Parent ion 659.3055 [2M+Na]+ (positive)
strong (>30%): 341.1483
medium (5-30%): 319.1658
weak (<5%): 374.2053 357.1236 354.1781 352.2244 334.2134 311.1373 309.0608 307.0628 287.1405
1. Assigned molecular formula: C17H22N2O4
2. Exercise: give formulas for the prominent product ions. 341.1483 C17H22N2NaO4+
3. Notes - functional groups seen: amide, methoxy, nitrile, benzene ring, morpholine
4. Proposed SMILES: COCC1CN(C(=O)COc2ccccc2C#N)CC(C)(C)O1
5. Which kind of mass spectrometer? Bruker timsTOF Pro 2
6. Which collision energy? stepped 20/40/60 eV
7. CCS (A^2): 254.7
